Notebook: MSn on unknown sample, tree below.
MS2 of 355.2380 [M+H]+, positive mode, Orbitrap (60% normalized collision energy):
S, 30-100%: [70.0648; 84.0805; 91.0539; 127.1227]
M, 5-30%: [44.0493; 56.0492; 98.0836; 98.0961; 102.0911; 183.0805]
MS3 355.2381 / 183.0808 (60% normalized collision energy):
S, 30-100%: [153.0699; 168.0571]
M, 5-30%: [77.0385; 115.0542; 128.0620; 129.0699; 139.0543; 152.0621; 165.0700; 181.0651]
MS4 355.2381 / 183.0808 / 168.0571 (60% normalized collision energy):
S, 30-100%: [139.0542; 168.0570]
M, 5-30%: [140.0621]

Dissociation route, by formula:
C22H31N2O2+, minus C9H20N2O gives C13H11O+, minus CH3 gives C12H8O+
Formula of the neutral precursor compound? C22H30N2O2. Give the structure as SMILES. OCCCN1CCN(CCCOc2ccccc2-c2ccccc2)CC1. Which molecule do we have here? 3-{4-[3-([1,1'-biphenyl]-2-yloxy)propyl]-1-piperazinyl}-1-propanol.
